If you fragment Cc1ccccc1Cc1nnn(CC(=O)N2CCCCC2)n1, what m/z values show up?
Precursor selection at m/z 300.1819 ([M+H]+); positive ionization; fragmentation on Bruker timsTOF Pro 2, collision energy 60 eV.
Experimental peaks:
Minor (0-5%): 70.0655 77.0385
Intermediate (5-30%): 103.0548 105.0714
Dominant (30-100%): 98.0972 84.0815
